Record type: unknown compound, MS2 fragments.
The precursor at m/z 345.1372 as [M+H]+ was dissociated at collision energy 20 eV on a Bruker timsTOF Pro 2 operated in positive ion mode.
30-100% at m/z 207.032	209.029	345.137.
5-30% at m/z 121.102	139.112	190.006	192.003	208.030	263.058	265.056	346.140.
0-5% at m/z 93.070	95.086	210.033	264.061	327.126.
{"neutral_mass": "344.1292", "precursor_ion": "C19H22ClN2O2+", "fragments": "263.058 C13H12ClN2O2+, 207.032 C10H8ClN2O+, 139.112 C9H15O+", "formula": "C19H21ClN2O2", "smiles": "O=C(NC1CCOC2(CCCC2)C1)c1ccc(Cl)c2cccnc12"}
